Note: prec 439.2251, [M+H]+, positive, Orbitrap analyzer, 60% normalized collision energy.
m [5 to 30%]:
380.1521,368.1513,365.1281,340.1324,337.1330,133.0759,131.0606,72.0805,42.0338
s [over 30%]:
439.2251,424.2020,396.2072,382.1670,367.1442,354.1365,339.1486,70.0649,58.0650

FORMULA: C26H26N6O
SMILES: COc1ccc(-c2nc3ccc(-c4nc5ccc(N6CCN(C)CC6)cc5[nH]4)cc3[nH]2)cc1
